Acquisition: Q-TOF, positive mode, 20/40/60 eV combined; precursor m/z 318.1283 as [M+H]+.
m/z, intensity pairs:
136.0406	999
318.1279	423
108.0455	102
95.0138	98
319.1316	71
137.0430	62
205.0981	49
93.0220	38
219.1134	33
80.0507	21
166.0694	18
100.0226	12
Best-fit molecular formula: C16H19N3O2S
Can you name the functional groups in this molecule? amide, methoxy, pyridine, piperidine, thiazole
Output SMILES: COc1ccc(C(=O)N2CCCCC2c2nc(C)cs2)cn1
Annotated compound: 2-methoxy-5-[2-(4-methyl-1,3-thiazol-2-yl)piperidine-1-carbonyl]pyridine
